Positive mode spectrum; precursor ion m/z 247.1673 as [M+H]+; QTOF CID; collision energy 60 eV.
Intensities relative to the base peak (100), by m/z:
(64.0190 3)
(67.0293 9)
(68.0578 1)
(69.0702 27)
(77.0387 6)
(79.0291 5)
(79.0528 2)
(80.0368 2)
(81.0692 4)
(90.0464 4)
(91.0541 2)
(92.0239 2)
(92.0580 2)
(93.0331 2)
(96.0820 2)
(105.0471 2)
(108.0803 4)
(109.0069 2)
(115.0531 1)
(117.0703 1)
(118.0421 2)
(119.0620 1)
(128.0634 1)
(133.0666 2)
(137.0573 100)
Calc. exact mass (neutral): 246.1593
Which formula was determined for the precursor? C12H19N6+
MS2 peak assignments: 137.0573 C4H5N6+, 108.0803 C7H10N+, 81.0692 C6H9+, 69.0702 C5H9+
How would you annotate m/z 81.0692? C6H9+
Q: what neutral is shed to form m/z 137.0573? C8H14
Based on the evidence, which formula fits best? C12H18N6
Rings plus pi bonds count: 7
Predicted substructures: aniline nitrogen
What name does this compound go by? N-(2,3-dimethylcyclohexyl)-[1,2,3,4]tetrazolo[1,5-b]pyridazin-6-amine
Suggested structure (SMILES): C1(C)CCCC(Nc2ccc3nnnn3n2)C1C
